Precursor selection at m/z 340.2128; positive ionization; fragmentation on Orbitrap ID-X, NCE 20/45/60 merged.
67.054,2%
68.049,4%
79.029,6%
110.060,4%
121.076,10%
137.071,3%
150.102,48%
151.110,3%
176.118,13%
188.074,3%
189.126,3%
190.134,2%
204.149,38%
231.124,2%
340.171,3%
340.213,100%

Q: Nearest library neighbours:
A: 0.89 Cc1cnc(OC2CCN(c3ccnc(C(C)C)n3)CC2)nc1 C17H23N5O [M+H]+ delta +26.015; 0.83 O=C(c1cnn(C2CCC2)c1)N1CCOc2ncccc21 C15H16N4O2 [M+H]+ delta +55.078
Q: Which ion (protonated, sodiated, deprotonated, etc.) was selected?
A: [M+H]+
Q: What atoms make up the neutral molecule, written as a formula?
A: C19H25N5O
Q: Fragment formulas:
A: 204.149 C12H18N3+, 176.118 C10H14N3+, 150.102 C8H12N3+
Q: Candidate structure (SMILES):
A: CC(C)c1nccc(N2CCC(COc3ccc(C4CC4)nn3)C2)n1
